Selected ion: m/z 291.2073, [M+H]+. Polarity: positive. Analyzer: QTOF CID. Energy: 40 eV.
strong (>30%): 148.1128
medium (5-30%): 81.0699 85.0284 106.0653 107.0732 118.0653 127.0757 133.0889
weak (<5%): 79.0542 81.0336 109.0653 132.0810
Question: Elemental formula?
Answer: C17H26N2O2
Question: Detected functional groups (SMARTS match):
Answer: amide; pyridine
Question: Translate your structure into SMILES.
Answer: C(=O)(CCC1CCCO1)NC(c1ncccc1C)C(C)C
